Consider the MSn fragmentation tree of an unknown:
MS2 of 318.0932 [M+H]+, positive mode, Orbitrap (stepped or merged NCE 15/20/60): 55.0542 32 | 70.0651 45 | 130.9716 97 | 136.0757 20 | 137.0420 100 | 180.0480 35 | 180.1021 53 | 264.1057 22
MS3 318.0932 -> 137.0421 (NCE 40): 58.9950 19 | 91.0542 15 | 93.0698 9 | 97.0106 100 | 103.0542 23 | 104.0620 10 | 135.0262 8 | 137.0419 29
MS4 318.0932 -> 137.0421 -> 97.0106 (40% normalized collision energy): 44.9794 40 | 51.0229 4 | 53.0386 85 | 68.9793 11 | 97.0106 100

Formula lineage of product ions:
C14H21ClNO3S+ -(C6H12ClNO3)-> C8H9S+ -(C3H4)-> C5H5S+
FORMULA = C14H20ClNO3S
SMILES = C1CCC1(O)C(O)C(=O)NCCCCc1ccc(Cl)s1
